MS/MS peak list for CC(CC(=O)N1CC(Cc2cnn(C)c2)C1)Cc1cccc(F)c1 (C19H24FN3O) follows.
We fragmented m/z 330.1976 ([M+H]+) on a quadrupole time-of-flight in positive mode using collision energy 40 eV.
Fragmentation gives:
77.0392:3 83.0296:2 93.0577:3[C6H7N+] 94.0654:13[C6H8N+] 95.0616:23 108.0812:7[C7H10N+] 109.0451:100[C7H6F+] 120.0686:4[C7H8N2+] 123.0610:3[C8H8F+] 123.0920:5[C7H11N2+] 133.0764:3[C8H9N2+] 135.0920:68[C8H11N2+] 146.0531:4[C10H7F+] 152.1185:15[C8H14N3+] 161.0764:12[C11H10F+] 179.0873:7[C11H12FO+]
